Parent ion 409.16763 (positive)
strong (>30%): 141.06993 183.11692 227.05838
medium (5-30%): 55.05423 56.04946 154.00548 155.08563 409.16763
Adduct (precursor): [M+H]+
neutral_monoisotopic_mass: 408.1605
Candidate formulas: C24H25ClN2O2 (-0.3 ppm), C15H27F3O9 (-0.9 ppm), C16H29ClN4O4S (+1.3 ppm), C13H27ClF2N4O6 (+4.0 ppm); 76 CHNOPSFCl formulas within 5 ppm
Neutral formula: C24H25ClN2O2
Which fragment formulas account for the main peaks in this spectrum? 227.05838 C10H12ClN2O2+; 183.11692 C14H15+; 154.00548 C7H5ClNO+; 141.06993 C11H9+; 56.04946 C3H6N+
Q: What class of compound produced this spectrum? Naphthalenes
Give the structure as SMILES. c1(C#N)c(Cl)cccc1OCC(O)CNC(C)(C)Cc1ccc2ccccc2c1
Instrument: Orbitrap ID-X
CE: stepped or merged NCE 15/20/30/60
